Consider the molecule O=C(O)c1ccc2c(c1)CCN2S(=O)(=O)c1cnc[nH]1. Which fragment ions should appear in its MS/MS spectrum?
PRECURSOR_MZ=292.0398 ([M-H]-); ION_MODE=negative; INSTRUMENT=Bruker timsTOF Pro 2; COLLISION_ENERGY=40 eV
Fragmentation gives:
[65.0149 <5> [C3HN2-]  66.0227 <16> [C3H2N2-]  82.0173 <100>  107.0512 <2> [C7H7O-]  116.0508 <4> [C8H6N-]  117.0579 <4>  129.9845 <53> [C3H2N2O2S-]  133.0293 <9> [C8H5O2-]]
